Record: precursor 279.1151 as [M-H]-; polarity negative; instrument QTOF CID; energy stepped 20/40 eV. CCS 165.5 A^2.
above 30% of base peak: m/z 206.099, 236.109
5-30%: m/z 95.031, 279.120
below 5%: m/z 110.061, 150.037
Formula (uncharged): C14H17FN2O3. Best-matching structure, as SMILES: NC(=O)C(NC(=O)C1CCCOC1)c1ccc(F)cc1.
